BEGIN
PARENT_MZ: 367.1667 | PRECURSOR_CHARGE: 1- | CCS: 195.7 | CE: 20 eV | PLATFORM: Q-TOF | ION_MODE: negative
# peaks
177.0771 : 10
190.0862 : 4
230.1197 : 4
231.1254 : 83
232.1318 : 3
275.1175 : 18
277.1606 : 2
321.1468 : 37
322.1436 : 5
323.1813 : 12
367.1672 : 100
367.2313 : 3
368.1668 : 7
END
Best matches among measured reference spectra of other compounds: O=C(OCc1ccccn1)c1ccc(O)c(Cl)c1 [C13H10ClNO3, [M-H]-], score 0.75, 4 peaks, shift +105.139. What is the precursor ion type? [M-H]-. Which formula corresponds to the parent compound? C21H24N2O4. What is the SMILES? Cc1cc(C(=O)N2CCCC(C(=O)O)C2)cc(C)c1OCc1cccnc1.
